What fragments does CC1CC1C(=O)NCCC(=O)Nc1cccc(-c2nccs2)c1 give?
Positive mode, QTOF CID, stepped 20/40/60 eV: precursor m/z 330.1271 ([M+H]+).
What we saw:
mz=83.0499 int=64 "C5H7O+"; mz=112.0762 int=17 "C6H10NO+"; mz=154.0867 int=99 "C8H12NO2+"; mz=160.0222 int=5 "C9H6NS+"; mz=177.0488 int=100 "C9H9N2S+"; mz=213.0493 int=3 "C12H9N2S+"; mz=231.0596 int=9 "C12H11N2OS+"; mz=248.0860 int=7 "C12H14N3OS+"
mz=330.1277 int=6 "C17H20N3O2S+"
